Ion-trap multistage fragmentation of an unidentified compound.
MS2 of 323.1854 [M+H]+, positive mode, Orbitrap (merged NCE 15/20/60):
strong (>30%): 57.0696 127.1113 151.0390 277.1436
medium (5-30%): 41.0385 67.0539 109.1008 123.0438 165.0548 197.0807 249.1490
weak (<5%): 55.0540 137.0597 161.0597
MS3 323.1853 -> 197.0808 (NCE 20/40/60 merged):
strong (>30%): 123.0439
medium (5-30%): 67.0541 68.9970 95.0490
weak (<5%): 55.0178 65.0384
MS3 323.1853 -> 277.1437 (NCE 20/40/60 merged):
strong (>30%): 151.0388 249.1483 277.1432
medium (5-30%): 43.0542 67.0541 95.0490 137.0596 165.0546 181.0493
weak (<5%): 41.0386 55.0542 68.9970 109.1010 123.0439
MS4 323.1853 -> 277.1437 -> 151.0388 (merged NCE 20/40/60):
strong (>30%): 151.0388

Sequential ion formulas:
C18H27O5+ -(C8H14O)-> C10H13O4+
C18H27O5+ -(C2H6O)-> C16H21O4+ -(C8H14O)-> C8H7O3+
formula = C18H26O5
smiles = CCCCCCCC(=O)c1c(O)cc(O)cc1CC(=O)OCC
name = Cytosporone b
main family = Diaporthaceae
